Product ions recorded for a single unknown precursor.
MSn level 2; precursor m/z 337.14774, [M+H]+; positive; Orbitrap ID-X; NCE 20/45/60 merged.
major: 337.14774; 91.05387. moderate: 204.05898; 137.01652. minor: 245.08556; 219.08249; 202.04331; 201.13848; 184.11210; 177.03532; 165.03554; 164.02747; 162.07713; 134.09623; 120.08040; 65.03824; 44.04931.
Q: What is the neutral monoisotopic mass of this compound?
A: 336.1409
Q: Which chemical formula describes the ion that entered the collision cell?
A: C19H21N4S+
Q: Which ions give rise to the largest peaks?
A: 245.08556 C12H13N4S+, 204.05898 C10H10N3S+, 202.04331 C10H8N3S+, 137.01652 C6H5N2S+, 91.05387 C7H7+
Q: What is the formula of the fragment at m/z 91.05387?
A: C7H7+
Q: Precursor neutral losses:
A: C7H8 (toluene) to 245.08556
Q: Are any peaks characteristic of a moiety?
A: 91.05387 = benzyl/tropylium
Q: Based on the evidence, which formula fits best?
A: C19H20N4S
Q: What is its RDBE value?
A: 12
Q: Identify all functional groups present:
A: tertiary amine; aniline nitrogen; benzene ring; pyridine; pyrrolidine; thiazole
Q: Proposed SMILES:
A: c1ccc(CN2CC3CN(c4nc5cnccc5s4)CC3C2)cc1
